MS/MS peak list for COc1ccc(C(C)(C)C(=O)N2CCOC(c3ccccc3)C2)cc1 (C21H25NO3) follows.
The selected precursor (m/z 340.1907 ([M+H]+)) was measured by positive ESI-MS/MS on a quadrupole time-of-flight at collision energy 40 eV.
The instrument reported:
204.139 -> 2 C13H18NO+ | 164.108 -> 3 C10H14NO+ | 149.097 -> 100 C10H13O+ | 121.065 -> 25 C8H9O+ | 109.065 -> 8 C7H9O+ | 91.055 -> 4 C7H7+
Collision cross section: 179.1
